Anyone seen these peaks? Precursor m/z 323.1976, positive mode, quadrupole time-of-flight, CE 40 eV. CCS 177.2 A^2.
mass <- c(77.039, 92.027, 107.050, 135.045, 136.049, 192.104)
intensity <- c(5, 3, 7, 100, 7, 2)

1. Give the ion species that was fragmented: [M+H]+
2. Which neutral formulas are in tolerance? C16H31ClO4 (-2.4 ppm), C17H26N2O4 (+3.3 ppm), C10H23FN8O3 (+8.1 ppm), C22H26O2 (-9.2 ppm); 24 CHNOPSFCl formulas within 10 ppm
3. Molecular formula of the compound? C17H26N2O4
4. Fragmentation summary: 135.045 C8H7O2+, 107.050 C7H7O+, 77.039 C6H5+
5. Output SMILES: COCC(O)CN1CCCN(C(=O)c2ccc(OC)cc2)CC1
